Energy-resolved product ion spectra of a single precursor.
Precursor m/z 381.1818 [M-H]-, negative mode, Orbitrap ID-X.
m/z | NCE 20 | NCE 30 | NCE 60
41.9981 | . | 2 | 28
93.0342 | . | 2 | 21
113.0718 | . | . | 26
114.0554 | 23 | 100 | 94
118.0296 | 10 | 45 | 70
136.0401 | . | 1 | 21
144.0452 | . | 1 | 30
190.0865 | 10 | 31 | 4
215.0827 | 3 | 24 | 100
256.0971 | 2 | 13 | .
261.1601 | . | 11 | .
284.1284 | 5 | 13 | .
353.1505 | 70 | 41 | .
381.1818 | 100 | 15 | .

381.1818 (C22H25N2O4-) dominates at low energy and 215.0827 (C12H11N2O2-) at high energy.
fragments: 353.1505 C20H21N2O4-; 261.1601 C15H21N2O2-; 256.0971 C15H14NO3-; 215.0827 C12H11N2O2-; 190.0865 C11H12NO2-; 144.0452 C9H6NO-; 136.0401 C7H6NO2-; 118.0296 C7H4NO-
formula: C22H26N2O4
smiles: c1cc(CCNC(=O)C2CCCN2C(=O)c2ccccc2OCC)ccc1O
